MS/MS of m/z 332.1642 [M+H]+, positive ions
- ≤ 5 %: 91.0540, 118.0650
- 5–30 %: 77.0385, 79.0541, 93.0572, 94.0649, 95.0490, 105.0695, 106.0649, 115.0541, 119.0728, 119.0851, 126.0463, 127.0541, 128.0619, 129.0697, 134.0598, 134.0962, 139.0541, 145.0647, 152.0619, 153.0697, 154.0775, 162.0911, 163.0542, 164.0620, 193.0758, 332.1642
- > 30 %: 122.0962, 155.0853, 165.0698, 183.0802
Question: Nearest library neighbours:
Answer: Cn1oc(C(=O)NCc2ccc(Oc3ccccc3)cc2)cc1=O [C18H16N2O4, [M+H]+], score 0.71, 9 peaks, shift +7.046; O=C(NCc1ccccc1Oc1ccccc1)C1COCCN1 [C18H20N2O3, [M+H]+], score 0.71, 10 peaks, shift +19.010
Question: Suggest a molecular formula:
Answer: C22H21NO2
Question: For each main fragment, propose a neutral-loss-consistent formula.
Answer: 183.0802 C13H11O+; 165.0698 C13H9+; 155.0853 C12H11+; 134.0962 C9H12N+; 122.0962 C8H12N+
Question: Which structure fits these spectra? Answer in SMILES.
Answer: CCc1ccc(NC(=O)COc2ccccc2-c2ccccc2)cc1
Question: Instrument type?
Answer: Orbitrap ID-X, MSn scans merged into one pseudo-MS2
Question: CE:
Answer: NCE 20/30/40/60 merged
